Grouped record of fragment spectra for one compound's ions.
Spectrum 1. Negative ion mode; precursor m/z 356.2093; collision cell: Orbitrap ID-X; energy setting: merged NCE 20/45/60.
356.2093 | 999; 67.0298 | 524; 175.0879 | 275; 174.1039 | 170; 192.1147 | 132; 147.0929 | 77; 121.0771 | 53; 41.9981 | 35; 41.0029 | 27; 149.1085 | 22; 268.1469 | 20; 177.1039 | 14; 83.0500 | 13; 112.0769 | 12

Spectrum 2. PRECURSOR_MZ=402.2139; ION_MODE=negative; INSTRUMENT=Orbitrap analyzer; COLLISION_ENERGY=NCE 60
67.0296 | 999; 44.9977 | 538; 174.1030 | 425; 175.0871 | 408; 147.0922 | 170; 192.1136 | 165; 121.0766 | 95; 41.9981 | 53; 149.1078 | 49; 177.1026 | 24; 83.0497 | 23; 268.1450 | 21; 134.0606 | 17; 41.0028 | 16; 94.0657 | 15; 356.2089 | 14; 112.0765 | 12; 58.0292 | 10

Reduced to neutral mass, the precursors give 357.2166 from 356.2093 as [M-H]-, 357.2157 from 402.2139 as [M+HCOO]-.
1. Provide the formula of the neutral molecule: C19H27N5O2
2. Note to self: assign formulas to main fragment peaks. from the [M+HCOO]- precursor, 192.1136 C10H14N3O-; 175.0871 C10H11N2O-; 174.1030 C10H12N3-; 147.0922 C9H11N2-; 67.0296 C3H3N2-
3. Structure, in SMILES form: O=C(CCc1n[nH]c2c1CCCC2)NC1CC(Cn2cccn2)CC1O
